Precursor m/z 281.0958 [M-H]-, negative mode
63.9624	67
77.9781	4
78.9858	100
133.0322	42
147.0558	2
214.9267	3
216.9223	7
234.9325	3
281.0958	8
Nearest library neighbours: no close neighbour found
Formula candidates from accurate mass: C10H16F2N2O5 (+1.2 ppm), C13H18N2O3S (-2.6 ppm), C15H19ClO3 (+2.9 ppm); 15 CHNOPSFCl formulas within 5 ppm
Neutral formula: C13H18N2O3S
What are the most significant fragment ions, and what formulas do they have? 133.0322 C5H9O2S-; 78.9858 CH3O2S-; 63.9624 O2S-
Q: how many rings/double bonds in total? 6
Top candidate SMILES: C(C)(NC(=O)C1(S(C)(=O)=O)CCC1)c1cccnc1
Instrument: Orbitrap ID-X, MSn scans merged into one pseudo-MS2
Collision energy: NCE 20/30/40/60 merged
